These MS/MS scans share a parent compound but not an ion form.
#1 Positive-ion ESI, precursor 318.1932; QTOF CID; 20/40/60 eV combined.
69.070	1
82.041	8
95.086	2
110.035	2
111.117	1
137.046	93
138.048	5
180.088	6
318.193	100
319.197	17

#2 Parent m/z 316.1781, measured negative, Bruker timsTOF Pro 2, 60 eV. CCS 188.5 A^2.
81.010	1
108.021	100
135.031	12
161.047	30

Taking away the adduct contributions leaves 317.1859 from 318.1932 as [M+H]+, 317.1854 from 316.1781 as [M-H]-.
{"formula": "C16H23N5O2", "fragments": "from the [M-H]- precursor, 161.047 C7H5N4O-; 135.031 C5H3N4O-", "smiles": "CC(NC(=O)CC1CCCCC1C)c1nnc2c(=O)[nH]ccn12"}
